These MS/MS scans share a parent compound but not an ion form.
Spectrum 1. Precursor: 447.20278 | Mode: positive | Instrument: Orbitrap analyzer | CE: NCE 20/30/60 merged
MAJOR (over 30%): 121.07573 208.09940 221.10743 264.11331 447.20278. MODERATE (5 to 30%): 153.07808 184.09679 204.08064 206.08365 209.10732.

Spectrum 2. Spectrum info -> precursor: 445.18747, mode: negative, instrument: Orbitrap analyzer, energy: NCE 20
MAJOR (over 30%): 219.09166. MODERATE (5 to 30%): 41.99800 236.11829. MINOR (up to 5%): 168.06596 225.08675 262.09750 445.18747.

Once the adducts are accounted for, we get 446.1955 from 447.20278 as [M+H]+, 446.1947 from 445.18747 as [M-H]-.
Question: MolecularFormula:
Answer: C25H26N4O4
Question: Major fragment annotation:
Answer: from the [M-H]- precursor, 236.11829 C15H14N3-, 41.99800 CNO-
Question: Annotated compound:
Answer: 1-[2-(1H-INDOL-3-YL)-2-(PYRIDIN-3-YL)ETHYL]-3-(3,4,5-TRIMETHOXYPHENYL)UREA
Question: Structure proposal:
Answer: COc1cc(NC(=O)NCC(c2cccnc2)c2c[nH]c3ccccc23)cc(OC)c1OC
